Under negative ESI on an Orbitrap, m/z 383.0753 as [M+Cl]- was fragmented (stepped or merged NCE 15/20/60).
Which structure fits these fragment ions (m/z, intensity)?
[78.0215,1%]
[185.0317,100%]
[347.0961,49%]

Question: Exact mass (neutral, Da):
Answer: 348.1059
Question: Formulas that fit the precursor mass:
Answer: C14H11F3N8 (+0.1 ppm), C16H14F6N2 (-0.6 ppm), C13H18F2N4O3S (-2.5 ppm); 44 CHNOPSFCl formulas within 5 ppm
Question: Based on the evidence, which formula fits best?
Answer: C14H11F3N8
Question: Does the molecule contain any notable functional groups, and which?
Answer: benzene ring, imidazole, trifluoromethyl
Question: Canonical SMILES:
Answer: FC(F)(F)c1nc2ccccc2n1CCNc1ccc2nnnn2n1
